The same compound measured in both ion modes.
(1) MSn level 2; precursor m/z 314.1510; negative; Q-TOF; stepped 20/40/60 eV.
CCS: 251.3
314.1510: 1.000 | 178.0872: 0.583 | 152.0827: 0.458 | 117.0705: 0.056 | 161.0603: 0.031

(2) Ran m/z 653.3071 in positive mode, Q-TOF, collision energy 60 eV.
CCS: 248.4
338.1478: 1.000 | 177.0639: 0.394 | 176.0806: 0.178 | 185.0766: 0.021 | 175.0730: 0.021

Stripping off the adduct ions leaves 315.1583 from 314.1510 as [M-H]-; 315.1589 from 653.3071 as [2M+Na]+.
FORMULA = C17H21N3O3
FRAGMENTS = from the [M-H]- precursor, 178.0872 C10H12NO2-, 161.0603 C10H9O2-, 152.0827 C7H10N3O-, 117.0705 C9H9-
SMILES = Cc1cc(C)n(CC(=O)NC(c2ccccc2)C(C)C(=O)O)n1
